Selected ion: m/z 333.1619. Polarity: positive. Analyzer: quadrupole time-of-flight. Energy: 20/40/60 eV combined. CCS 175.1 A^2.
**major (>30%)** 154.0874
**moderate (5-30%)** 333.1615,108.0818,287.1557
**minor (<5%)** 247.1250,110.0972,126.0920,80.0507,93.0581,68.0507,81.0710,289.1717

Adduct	[M+H]+
Neutral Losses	CH2O2 (formic acid (or H2O + CO)) to 287.1557
Formula	C18H21FN2O3
Smiles	O=C(O)C1CCC(C(=O)N2CCCc3cc(F)ccc32)N1C1CC1
